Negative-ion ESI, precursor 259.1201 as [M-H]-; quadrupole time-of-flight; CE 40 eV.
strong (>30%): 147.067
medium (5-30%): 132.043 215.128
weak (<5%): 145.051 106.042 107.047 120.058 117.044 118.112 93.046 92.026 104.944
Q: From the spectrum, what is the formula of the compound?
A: C13H16N4O2
Q: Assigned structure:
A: Cc1cc2c(N3CCC(C)(C(=O)O)C3)nccn2n1
Q: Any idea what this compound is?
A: 3-methyl-1-{2-methylpyrazolo[1,5-a]pyrazin-4-yl}pyrrolidine-3-carboxylic acid
